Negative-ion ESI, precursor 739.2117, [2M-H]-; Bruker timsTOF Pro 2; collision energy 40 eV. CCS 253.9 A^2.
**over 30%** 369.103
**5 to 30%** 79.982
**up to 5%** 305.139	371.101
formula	C18H18N4O3S
smiles	NS(=O)(=O)Cc1ccc(NC(=O)c2cnn(Cc3ccccc3)c2)cc1
